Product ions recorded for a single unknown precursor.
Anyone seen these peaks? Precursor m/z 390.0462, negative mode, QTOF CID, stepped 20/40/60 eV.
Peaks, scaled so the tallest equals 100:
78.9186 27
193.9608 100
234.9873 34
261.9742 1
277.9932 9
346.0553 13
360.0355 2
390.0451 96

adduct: [M-H]-
formula: C17H18BrN3O3
smiles: Cc1cc(C(=O)N2CCC(C)(C(=O)O)C2)nn1-c1ccc(Br)cc1
name: 1-[1-(4-bromophenyl)-5-methyl-1H-pyrazole-3-carbonyl]-3-methylpyrrolidine-3-carboxylic acid
